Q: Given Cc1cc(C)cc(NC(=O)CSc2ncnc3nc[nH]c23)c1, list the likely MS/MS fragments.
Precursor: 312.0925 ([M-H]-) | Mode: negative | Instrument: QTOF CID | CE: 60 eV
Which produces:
major:
92.0261 / 117.0209 / 119.0365 / 150.0011 / 151.0087
moderate:
81.9756 / 90.0104 / 91.0183 / 122.9895 / 123.9976 / 132.0446 / 163.0082
